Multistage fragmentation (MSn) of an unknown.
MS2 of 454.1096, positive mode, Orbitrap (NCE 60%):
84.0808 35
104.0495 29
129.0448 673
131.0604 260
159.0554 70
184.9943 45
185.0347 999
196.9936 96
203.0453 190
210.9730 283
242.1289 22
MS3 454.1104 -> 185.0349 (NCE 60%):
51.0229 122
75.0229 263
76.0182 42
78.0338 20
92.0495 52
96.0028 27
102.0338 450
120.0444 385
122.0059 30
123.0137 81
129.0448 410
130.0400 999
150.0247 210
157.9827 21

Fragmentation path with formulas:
C22H21ClN5O2S+ -(C12H16ClN3S)-> C10H5N2O2+
Question: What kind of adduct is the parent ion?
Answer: [M+H]+
Question: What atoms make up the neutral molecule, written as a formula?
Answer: C22H20ClN5O2S
Question: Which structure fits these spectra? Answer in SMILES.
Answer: O=C(Cn1nc(C(=O)N2CCCCC2)c2ccccc21)Nc1nc2ccc(Cl)cc2s1
Question: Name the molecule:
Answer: N~1~-(6-CHLORO-1,3-BENZOTHIAZOL-2-YL)-2-[3-(PIPERIDINOCARBONYL)-1H-INDAZOL-1-YL]ACETAMIDE
